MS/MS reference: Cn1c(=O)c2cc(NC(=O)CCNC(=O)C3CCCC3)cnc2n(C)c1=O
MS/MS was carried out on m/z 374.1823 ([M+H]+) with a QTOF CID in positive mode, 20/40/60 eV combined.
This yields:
big peaks (> 30 %): [168.103 [C9H14NO2+]]
mid-size peaks (5–30 %): [69.071 [C5H9+] 97.066 [C6H9O+] 98.097 [C6H12N+] 126.092 [C7H12NO+] 207.089 [C9H11N4O2+] 261.099 [C12H13N4O3+] 278.126 [C12H16N5O3+] 374.184 [C18H24N5O4+]]
small peaks (≤ 5 %): [114.092 [C6H12NO+] 205.073 [C9H9N4O2+] 249.099 [C11H13N4O3+]]
CCS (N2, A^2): 201.1
